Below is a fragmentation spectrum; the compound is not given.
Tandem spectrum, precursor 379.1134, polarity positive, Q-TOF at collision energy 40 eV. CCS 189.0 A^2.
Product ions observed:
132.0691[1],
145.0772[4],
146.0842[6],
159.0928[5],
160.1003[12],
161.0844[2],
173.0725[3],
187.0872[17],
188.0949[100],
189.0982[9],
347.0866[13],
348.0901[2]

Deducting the [M+H]+ adduct from the precursor gives 379.1134 - 1.0073 = 378.1061 Da.
Taking C18H19FN2O4S from the 148 candidates at 10 ppm (+3.1 ppm error, RDBE 10).
Can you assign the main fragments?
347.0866 C17H16FN2O3S+, loss of methanol (CH4O)
188.0949 C11H12N2O+, loss of C7H8FO3S
146.0842 C9H10N2+, loss of C9H10FO4S
Substructure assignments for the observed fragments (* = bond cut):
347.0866 *CCN1C(=O)CCc2cc(NS(=O)(=O)c3ccccc3F)ccc21
188.0949 *CCN1C(=O)CCc2cc(N*)ccc21
Pretty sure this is COCCN1C(=O)CCc2cc(NS(=O)(=O)c3ccccc3F)ccc21 - formula checks out as C18H19FN2O4S.
